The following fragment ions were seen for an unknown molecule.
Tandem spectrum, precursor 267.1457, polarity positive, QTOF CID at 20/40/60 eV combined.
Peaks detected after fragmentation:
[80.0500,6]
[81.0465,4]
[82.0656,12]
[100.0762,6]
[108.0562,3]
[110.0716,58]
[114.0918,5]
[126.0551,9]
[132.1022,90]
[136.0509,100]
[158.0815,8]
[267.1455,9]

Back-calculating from [M+H]+, 267.1457 - 1.0073 yields a neutral mass of 266.1384 Da.
Candidate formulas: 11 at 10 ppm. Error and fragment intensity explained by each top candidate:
C12H18N4O3 +2.0 ppm, 100%
C10H23N2O4P -4.2 ppm, 95%
C11H23ClN2O3 -4.9 ppm, 68%
Fragment-based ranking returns C12H18N4O3; error = +2.0 ppm, RDBE = 6.
Fragment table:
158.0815 C7H12NO3+, loss of C5H7N3
136.0509 C6H6N3O+, loss of C6H13NO2
132.1022 C6H14NO2+, loss of C6H5N3O
126.0551 C6H8NO2+, loss of C6H11N3O
114.0918 C6H12NO+, loss of C6H7N3O2
110.0716 C5H8N3+, loss of C7H11NO3
100.0762 C5H10NO+, loss of C7H9N3O2
82.0656 C5H8N+, loss of C7H11N3O3
80.0500 C5H6N+, loss of C7H13N3O3
Compound: COC1CC(CO)N(C(=O)Nc2ccnnc2C)C1; Formula: C12H18N4O3
